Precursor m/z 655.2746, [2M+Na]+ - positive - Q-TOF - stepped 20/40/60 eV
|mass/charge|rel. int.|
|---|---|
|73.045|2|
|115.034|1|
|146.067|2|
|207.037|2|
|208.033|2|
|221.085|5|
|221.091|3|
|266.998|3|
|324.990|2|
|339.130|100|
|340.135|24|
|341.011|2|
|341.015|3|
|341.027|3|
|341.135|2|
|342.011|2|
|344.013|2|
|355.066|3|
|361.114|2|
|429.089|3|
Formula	C17H20N2O4
Rdbe	9
Smiles	Cc1noc(C)c1C(C)NC(=O)CCc1ccc(C(=O)O)cc1
